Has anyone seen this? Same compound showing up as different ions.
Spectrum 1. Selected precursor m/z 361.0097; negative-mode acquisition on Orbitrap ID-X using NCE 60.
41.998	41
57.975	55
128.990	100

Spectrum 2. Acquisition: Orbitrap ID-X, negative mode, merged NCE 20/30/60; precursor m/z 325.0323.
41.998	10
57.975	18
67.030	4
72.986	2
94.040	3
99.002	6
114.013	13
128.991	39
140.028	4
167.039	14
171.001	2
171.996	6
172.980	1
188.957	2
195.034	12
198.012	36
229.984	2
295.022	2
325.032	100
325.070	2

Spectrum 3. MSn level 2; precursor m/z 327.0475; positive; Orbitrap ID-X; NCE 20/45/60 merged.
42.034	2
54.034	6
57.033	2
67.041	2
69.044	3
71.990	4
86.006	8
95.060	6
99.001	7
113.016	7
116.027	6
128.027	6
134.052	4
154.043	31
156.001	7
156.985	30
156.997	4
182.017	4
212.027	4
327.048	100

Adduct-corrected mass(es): 326.0403 from 361.0097 as [M+Cl]-; 326.0396 from 325.0323 as [M-H]-; 326.0402 from 327.0475 as [M+H]+.
- What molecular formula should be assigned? C13H12ClFN4OS
- Write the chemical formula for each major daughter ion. from the [M+Cl]- precursor, 41.998 CNO-
- Any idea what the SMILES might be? c1c(Cl)cc(F)cc1C(=O)NC1CN(c2nnc(C)s2)C1
